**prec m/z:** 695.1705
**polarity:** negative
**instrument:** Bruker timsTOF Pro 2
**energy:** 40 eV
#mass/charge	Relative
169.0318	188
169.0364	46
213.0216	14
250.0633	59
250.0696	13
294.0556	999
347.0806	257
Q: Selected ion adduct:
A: [2M-H]-
Q: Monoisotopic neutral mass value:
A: 348.0892
Q: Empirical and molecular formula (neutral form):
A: C15H16N4O4S
Q: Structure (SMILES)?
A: CCc1ccc(S(=O)(=O)Nc2ccn(CCC#N)n2)cc1C(=O)O
